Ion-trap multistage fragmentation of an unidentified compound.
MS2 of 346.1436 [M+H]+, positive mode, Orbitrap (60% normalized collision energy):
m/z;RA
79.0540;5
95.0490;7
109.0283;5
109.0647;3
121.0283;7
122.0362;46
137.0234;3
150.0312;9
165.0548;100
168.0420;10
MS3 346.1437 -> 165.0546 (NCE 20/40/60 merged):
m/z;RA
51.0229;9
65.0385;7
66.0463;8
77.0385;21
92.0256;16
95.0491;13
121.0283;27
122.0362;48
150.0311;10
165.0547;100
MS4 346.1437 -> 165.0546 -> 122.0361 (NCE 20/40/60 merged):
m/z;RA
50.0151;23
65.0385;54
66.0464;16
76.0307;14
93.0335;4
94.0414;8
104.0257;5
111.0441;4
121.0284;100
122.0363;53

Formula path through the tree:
C22H20NO3+ -(C13H11N)-> C9H9O3+ -(C2H3O)-> C7H6O2+
Which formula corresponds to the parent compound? C22H19NO3. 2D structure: COc1cccc(C(=O)Nc2ccc3c(c2)Cc2ccccc2-3)c1OC.
